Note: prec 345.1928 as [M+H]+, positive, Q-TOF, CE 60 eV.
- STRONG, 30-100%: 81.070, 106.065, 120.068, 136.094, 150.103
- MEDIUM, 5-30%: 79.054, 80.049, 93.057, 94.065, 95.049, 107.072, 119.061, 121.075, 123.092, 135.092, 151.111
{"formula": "C18H24N4O3", "smiles": "CN(C)c1cc(CNC(=O)CN2C(=O)C3CCCCC3C2=O)ccn1"}
